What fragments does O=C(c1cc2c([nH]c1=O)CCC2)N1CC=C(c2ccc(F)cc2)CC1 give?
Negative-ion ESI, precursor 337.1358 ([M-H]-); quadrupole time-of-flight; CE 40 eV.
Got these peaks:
(95.0307 17%); (132.0451 28%); (133.0526 38%); (134.0608 98%); (159.0589 30%); (161.0470 8%); (174.0718 8%); (176.0881 18%); (177.0666 28%); (292.1154 20%); (301.1167 9%); (310.1262 8%); (317.1090 9%); (319.1251 44%); (337.1369 100%)
